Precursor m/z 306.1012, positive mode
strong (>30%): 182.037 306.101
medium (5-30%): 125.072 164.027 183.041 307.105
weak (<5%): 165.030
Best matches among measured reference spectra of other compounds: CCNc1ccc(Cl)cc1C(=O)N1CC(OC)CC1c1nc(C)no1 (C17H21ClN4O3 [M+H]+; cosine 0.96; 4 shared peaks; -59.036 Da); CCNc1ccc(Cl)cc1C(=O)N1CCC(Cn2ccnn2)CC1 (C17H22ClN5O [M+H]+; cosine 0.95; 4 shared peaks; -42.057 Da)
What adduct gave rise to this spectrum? [M+H]+
Formulas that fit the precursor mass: C8H15F4N5OS (+1.9 ppm), C15H16ClN3O2 (+2.7 ppm), C10H17Cl2N7 (+5.5 ppm), C9H17F2NO8 (+5.6 ppm), C9H16F4N3O2P (+7.5 ppm); 49 CHNOPSFCl formulas within 10 ppm
Molecular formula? C15H16ClN3O2
Annotated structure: Clc1ccc(NCC)c(C(=O)Nc2c[nH]c(=O)c(C)c2)c1
Instrument: Bruker timsTOF Pro 2
CE: 20 eV
CCS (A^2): 178.3
